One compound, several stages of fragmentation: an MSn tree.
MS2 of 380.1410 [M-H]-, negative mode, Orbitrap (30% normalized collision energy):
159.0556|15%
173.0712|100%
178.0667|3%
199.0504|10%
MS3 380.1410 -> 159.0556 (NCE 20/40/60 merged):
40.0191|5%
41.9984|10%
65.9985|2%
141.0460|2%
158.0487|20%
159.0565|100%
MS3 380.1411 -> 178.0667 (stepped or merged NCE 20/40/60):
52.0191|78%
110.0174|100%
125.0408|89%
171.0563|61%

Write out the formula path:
C21H19FN3O3- -(C12H12FNO2)-> C9H7N2O-
{"formula": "C21H20FN3O3", "smiles": "Fc1cc2c(cc1OC)C(NC(=O)Cn1c(C)nc3ccccc3c1=O)CC2"}
